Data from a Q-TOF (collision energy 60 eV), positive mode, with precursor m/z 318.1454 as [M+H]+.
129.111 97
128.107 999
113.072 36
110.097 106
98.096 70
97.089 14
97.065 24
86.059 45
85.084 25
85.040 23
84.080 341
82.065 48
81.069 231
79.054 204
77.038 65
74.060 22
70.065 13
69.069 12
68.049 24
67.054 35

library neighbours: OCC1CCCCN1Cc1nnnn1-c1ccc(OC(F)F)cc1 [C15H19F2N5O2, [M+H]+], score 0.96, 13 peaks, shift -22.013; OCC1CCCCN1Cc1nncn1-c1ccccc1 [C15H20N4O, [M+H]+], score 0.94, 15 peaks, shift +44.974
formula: C16H19N3O4
fragments: 128.107 C7H14NO+; 84.080 C5H10N+; 81.069 C6H9+
smiles: OCC1CCCCN1Cc1nc(-c2ccc3c(c2)OCO3)no1
name: (1-{[3-(1,3-dioxaindan-5-yl)-1,2,4-oxadiazol-5-yl]methyl}piperidin-2-yl)methanol
